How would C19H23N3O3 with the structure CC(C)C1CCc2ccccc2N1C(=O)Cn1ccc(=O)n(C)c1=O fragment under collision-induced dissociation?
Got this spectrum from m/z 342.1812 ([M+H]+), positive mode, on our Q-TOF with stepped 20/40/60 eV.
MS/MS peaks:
MZ = [82.029, 139.051, 167.046, 176.144, 342.181];
relInt = [89, 78, 100, 4, 3];
